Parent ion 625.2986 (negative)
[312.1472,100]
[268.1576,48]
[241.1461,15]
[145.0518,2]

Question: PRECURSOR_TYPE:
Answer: [2M-H]-
Question: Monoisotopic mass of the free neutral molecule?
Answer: 313.1539
Question: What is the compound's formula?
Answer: C16H19N5O2
Question: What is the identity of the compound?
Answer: 3-[6-(1H-pyrazol-1-yl)pyrazin-2-yl]-3-azabicyclo[3.2.2]nonane-6-carboxylic acid
Question: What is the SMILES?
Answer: O=C(O)C1CC2CCC1CN(c1cncc(-n3cccn3)n1)C2
Question: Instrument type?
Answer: Bruker timsTOF Pro 2
Question: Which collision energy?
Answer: 60 eV
Question: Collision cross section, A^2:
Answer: 244.8
